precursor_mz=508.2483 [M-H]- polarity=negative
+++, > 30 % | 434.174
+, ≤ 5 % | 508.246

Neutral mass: 509.2560. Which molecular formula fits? C25H39N3O6S. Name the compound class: Carboxylic acids and derivatives / Amino acids, peptides, and analogues. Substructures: carboxylic acid, amide, carbamate, thioether, benzene ring. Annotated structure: N(C(=O)OC(C)(C)C)C(CCSC)C(=O)NC(CC(C)C)C(=O)NC(Cc1ccccc1)C(=O)O. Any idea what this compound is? Boc-Met-Leu-Phe-OH. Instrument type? Orbitrap ID-X. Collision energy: NCE 15%.
